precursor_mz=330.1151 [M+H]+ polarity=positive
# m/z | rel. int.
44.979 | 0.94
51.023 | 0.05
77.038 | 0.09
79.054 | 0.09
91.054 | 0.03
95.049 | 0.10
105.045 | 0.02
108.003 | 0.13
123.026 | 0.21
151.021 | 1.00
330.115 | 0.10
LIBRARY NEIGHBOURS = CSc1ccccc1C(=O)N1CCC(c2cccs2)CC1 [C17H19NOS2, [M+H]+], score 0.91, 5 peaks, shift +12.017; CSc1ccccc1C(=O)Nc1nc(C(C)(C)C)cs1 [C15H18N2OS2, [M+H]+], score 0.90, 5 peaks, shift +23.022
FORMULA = C18H19NO3S
FRAGMENTS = 151.021 C8H7OS+; 123.026 C7H7S+; 44.979 CHS+
DIAGNOSTIC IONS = 77.038 = phenyl
NAME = N-(2-ethyl-2-methyl-1,3-benzodioxol-5-yl)-2-(methylsulfanyl)benzamide
SMILES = CCC1(C)Oc2ccc(NC(=O)c3ccccc3SC)cc2O1
INSTRUMENT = Orbitrap ID-X, MSn scans merged into one pseudo-MS2
COLLISION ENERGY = merged NCE 15/20/30/40/60
